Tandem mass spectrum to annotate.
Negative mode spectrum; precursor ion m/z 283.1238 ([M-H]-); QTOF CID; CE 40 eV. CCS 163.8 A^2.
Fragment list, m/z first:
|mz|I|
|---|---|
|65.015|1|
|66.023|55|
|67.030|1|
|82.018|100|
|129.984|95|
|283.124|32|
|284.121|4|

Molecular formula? C12H20N4O2S
Deduced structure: C1CCN(C2CC(C)N(S(=O)(=O)c3ncc[nH]3)C2)C1
What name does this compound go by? 1'-(1H-imidazole-2-sulfonyl)-5'-methyl-1,3'-bipyrrolidine
